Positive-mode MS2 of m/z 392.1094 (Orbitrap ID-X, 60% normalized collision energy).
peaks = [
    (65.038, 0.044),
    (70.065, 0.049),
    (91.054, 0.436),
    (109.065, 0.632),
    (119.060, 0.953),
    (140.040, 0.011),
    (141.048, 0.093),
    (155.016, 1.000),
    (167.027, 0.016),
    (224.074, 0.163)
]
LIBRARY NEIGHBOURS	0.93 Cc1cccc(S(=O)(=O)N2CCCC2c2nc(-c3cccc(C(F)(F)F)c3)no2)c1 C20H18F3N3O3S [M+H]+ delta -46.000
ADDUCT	[M+H]+
NEUTRAL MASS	391.1024
FORMULA	C18H21N3O3S2
SMILES	Cc1ccc(S(=O)(=O)N2CCCC2C(=O)Nc2nc3c(s2)CCC3)cc1
